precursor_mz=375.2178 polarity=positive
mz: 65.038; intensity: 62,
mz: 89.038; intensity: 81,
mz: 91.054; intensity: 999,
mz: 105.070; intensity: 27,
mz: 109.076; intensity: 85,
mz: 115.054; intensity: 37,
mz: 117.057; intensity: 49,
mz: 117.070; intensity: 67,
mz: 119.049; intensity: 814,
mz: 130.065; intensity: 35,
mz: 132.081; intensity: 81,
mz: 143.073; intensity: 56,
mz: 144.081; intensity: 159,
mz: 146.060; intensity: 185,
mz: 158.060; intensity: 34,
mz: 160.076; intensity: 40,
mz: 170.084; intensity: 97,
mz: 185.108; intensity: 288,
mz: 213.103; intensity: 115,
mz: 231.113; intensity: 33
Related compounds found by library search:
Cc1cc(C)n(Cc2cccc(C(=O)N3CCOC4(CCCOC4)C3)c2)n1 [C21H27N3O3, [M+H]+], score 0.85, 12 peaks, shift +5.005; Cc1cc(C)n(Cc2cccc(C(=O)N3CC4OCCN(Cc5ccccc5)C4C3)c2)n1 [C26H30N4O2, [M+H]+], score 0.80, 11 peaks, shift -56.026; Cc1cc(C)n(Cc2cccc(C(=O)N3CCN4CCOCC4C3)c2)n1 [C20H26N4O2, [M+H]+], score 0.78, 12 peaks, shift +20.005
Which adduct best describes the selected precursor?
[M+H]+
Candidate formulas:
C19H31FO6 (+0.2 ppm), C23H26N4O (-0.4 ppm), C23H34S2 (+0.9 ppm), C12H31FN6O4S (-1.7 ppm), C17H31ClF4N2 (-1.8 ppm); 26 CHNOPSFCl formulas within 5 ppm
Which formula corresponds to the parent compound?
C23H26N4O
Are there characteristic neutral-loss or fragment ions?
91.054 = benzyl/tropylium
Compound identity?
(3S,4R)-1-{3-[(3,5-dimethyl-1H-pyrazol-1-yl)methyl]benzoyl}-4-phenylpyrrolidin-3-amine
Give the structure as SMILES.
NC1CN(C(=O)c2cccc(Cn3nc(C)cc3C)c2)CC1c1ccccc1
MS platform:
Orbitrap ID-X
Energy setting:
NCE 60
